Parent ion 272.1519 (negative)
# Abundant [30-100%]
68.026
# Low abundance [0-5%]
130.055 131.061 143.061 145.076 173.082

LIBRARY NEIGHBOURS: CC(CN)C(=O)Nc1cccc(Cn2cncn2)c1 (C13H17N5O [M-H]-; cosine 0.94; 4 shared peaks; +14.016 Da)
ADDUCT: [M-H]-
NEUTRAL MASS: 273.1590
CANDIDATE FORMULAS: C6H21ClFN9 (-0.3 ppm), C14H19N5O (+0.8 ppm), C13H23NO5 (+5.7 ppm), C13H24ClN3O (-5.9 ppm), C8H21F2N5O3 (-7.6 ppm); 9 CHNOPSFCl formulas within 10 ppm
FORMULA: C14H19N5O
FRAGMENTS: 173.082 C9H9N4-, 143.061 C9H7N2-, 68.026 C2H2N3-
SMILES: C(C)(N)C(C)C(=O)Nc1cccc(Cn2cncn2)c1
NAME: 3-amino-2-methyl-N-{3-[(1H-1,2,4-triazol-1-yl)methyl]phenyl}butanamide
INSTRUMENT: Bruker timsTOF Pro 2
COLLISION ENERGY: 60 eV
CCS: 170.4
